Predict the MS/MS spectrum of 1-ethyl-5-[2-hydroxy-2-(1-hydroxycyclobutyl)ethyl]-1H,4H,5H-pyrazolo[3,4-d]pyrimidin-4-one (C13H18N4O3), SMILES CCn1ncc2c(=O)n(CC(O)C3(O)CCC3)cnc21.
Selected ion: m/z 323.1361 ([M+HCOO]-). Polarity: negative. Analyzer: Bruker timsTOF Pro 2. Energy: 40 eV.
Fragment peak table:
135.030|0.32
163.063|1.00
163.079|0.15
177.078|0.48
